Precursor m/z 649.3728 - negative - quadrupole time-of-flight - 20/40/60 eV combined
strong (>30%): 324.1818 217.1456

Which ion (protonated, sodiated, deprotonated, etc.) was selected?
[2M-H]-
Formula:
C18H23N5O
SMILES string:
Cc1c[nH]cc1C(=O)N1CC(c2nc(C3CC3)n[nH]2)C(C2CC2)C1
Title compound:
3-cyclopropyl-5-[(3R,4R)-4-cyclopropyl-1-(4-methyl-1H-pyrrole-3-carbonyl)pyrrolidin-3-yl]-1H-1,2,4-triazole
